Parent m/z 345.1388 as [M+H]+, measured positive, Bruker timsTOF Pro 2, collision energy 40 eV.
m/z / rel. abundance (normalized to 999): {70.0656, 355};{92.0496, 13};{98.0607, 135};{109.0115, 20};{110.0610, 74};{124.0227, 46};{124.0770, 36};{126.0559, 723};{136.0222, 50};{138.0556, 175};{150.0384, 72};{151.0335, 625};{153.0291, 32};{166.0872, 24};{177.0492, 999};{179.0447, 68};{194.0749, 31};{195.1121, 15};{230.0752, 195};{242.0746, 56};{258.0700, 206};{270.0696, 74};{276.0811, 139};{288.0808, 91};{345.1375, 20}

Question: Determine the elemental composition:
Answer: C17H20N4O2S
Question: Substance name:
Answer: N-{2-[(1,3-benzothiazol-2-yl)amino]ethyl}-1-cyclopropyl-5-oxopyrrolidine-3-carboxamide
Question: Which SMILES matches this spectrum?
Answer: O=C(NCCNc1nc2ccccc2s1)C1CC(=O)N(C2CC2)C1
